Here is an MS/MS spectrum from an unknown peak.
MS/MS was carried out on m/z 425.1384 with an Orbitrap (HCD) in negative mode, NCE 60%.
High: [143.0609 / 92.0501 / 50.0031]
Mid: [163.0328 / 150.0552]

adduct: [M+Cl]-
formula: C22H22N4O3
smiles: C1COCCN1C(=O)c1cccc(NC(=O)c2cnn(-c3ccccc3)c2)c1C
